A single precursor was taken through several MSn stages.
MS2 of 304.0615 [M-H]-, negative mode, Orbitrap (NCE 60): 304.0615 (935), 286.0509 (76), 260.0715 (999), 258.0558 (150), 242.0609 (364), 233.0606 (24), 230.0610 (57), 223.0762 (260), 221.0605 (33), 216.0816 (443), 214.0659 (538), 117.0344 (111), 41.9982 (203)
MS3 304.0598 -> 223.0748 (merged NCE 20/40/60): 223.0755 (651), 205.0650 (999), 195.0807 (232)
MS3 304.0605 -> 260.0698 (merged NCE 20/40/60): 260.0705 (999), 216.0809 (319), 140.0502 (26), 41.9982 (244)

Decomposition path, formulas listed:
C18H10NO4- -(CO2)-> C17H10NO2-
{"formula": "C18H11NO4", "smiles": "O=C1NC(=O)c2c(O)c(-c3ccccc3)c(O)c3cccc1c23"}
